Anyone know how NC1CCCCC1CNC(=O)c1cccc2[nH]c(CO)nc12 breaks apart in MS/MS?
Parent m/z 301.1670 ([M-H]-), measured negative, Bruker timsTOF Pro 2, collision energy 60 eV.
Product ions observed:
89.0267	5
117.0453	100	C7H5N2-
172.0511	3	C9H6N3O-
271.1534	9
Ion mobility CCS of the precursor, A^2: 178.4
